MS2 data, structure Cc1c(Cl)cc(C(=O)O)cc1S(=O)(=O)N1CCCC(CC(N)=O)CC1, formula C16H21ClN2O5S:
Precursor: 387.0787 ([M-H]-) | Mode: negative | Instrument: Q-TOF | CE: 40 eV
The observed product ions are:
m_z = [203.989,188.979,300.083,343.088,125.016,140.028,326.061]
int = [100,78,52,30,7,6,5]
annotation = ["C7H7ClNO2S-","C7H6ClO2S-","C14H19ClNO2S-","C15H20ClN2O3S-","C7H6Cl-","","C15H17ClNO3S-"]
Collision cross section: 182.7
